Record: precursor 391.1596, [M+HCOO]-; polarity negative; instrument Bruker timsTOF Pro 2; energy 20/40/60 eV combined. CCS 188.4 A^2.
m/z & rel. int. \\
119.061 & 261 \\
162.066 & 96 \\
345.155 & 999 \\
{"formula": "C15H21F3N4O2", "smiles": "COC1(C(F)(F)F)CCN(C(=O)NC2CCCc3cn[nH]c32)CC1"}
